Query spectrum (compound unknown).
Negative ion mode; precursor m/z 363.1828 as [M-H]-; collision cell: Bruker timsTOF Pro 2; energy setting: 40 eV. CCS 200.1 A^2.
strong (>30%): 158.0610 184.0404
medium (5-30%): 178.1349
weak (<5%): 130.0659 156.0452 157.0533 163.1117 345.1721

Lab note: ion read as [M-H]-, so M = 363.1828 + 1.0073 = 364.1901 Da.
Elemental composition C21H24N4O2 (+0.4 ppm, RDBE 12), picked from 48 formulas within 10 ppm.
Fragment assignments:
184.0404 C11H6NO2-, loss of C10H17N3
178.1349 C10H16N3-, loss of C11H7NO2
158.0610 C10H8NO-, loss of C11H15N3O
Observed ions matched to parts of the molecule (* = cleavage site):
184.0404 *C(=O)Cc1cc2ccccc2[nH]c1=O
178.1349 *Nc1cc(C2CCCCC2)nn1C
158.0610 *Cc1cc2ccccc2[nH]c1=O
On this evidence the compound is N-(3-cyclohexyl-1-methyl-1H-pyrazol-5-yl)-2-(2-oxo-1,2-dihydroquinolin-3-yl)acetamide (C21H24N4O2), SMILES Cn1nc(C2CCCCC2)cc1NC(=O)Cc1cc2ccccc2[nH]c1=O.
